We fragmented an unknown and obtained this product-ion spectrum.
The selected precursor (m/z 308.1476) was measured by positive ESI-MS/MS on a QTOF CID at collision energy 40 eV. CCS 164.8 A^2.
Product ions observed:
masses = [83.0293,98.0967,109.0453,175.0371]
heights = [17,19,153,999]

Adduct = [M+H]+
Neutral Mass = 307.1395
Precursor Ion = C14H21F3NO3+
Fragments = 175.0371 C8H6F3O+
Formula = C14H20F3NO3
Rdbe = 4
Groups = alcohol; tertiary amine; benzene ring; trifluoromethyl
Smiles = CC(O)CN(Cc1cccc(OC(F)(F)F)c1)C(C)CO
Name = 2-[(2-hydroxypropyl)({[3-(trifluoromethoxy)phenyl]methyl})amino]propan-1-ol
